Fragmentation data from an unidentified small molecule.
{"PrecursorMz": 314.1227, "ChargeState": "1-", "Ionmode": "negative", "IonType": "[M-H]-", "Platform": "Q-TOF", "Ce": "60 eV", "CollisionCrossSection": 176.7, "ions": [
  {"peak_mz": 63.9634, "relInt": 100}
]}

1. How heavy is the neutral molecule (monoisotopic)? 315.1293
2. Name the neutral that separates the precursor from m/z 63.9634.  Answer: C18H20N
3. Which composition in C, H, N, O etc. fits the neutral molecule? C18H21NO2S
4. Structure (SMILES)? O=S(=O)(Cc1ccccc1)NCC1(Cc2ccccc2)CC1
5. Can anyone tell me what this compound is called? N-[(1-benzylcyclopropyl)methyl]-1-phenylmethanesulfonamide
